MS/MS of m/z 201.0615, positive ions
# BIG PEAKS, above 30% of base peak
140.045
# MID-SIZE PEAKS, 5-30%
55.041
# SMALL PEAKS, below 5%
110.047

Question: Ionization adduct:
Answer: [M+H]+
Question: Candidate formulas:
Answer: C4H10F2N4OS (-0.6 ppm), C6H8N4O4 (-1.7 ppm), C8H15Cl2F (+3.7 ppm), C6H14ClFN2S (-4.0 ppm)
Question: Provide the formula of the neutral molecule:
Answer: C6H8N4O4
Question: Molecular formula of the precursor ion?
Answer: C6H9N4O4+
Question: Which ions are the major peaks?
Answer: 140.045 C5H6N3O2+, 110.047 C5H6N2O+
Question: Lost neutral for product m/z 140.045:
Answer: CH3NO2
Question: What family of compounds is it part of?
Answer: Organoheterocyclic compounds > Azoles > Imidazoles
Question: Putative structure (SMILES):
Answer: Cn1c([N+](=O)[O-])cnc1COC(N)=O
Question: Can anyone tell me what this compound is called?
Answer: ronidazole
Question: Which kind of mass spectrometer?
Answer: Orbitrap ID-X
Question: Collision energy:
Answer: NCE 20
